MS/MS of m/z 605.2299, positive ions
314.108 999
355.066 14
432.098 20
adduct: [2M+Na]+
formula: C12H16F3N3O2
precursor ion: C24H32F6N6NaO4+
instrument: Bruker timsTOF Pro 2
collision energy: 40 eV
ccs: 222.1
